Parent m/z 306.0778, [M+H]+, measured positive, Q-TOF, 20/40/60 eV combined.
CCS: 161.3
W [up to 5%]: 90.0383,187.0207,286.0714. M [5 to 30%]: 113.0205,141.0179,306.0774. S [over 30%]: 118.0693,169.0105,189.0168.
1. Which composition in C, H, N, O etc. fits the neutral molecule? C13H14F3NO2S
2. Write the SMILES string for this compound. O=C(c1cccc(C(F)(F)F)c1O)N1CCCSCC1
